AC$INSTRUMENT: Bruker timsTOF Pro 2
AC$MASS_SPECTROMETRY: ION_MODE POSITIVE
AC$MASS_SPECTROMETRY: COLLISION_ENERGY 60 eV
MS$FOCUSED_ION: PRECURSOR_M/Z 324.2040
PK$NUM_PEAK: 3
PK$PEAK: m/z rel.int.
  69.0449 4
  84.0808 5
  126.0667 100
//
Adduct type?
[M+H]+
Formula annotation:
C15H25N5O3
Which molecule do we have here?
N-{1-[(1,4-dimethyl-5-oxo-4,5-dihydro-1H-1,2,4-triazol-3-yl)methyl]-2-oxoazepan-3-yl}-2-methylpropanamide
Suggested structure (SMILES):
CC(C)C(=O)NC1CCCCN(Cc2nn(C)c(=O)n2C)C1=O
